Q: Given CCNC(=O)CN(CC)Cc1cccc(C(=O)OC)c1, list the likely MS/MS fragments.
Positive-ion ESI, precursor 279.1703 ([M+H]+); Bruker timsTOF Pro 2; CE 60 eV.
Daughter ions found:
m/z	RelativeIntensity	annotation
65.0389	8
78.0468	6	C6H6+
89.0388	11	C7H5+
90.0466	14	C7H6+
91.0544	100	C7H7+
105.0336	7	C7H5O+
119.0495	40	C8H7O+
149.0600	13	C9H9O2+
CCS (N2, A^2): 168.0
